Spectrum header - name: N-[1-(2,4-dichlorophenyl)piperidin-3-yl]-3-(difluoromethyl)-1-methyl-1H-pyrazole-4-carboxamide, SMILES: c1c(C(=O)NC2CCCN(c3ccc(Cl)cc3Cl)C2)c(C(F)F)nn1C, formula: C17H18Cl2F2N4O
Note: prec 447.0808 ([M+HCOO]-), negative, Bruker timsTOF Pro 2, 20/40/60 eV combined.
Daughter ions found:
SMALL [0-5%] at m/z 111.0361 [C5H4FN2-].
MEDIUM [5-30%] at m/z 131.0427 [C5H5F2N2-] 91.0308.
LARGE [30-100%] at m/z 401.0764 [C17H17Cl2F2N4O-].
Ion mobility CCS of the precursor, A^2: 205.7
